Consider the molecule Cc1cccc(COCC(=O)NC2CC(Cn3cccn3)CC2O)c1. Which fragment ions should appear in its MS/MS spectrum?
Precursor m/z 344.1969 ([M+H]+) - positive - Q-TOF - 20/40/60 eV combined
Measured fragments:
77.0389 104
79.0538 97
96.0816 35
103.0547 53
105.0703 999
147.0921 22
172.0979 33
173.1061 20
222.1227 33
326.1866 159
344.1983 160
